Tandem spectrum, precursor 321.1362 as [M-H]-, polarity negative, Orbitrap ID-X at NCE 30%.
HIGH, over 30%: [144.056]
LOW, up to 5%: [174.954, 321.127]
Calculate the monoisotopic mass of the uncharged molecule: 322.1430. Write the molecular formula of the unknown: C18H18N4O2. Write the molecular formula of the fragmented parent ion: C18H17N4O2-. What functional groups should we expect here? amide; methoxy; benzene ring; pyridine; imidazole. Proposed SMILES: O=C(NCCn1ccnc1-c1cccnc1)c1ccc(OC)cc1.
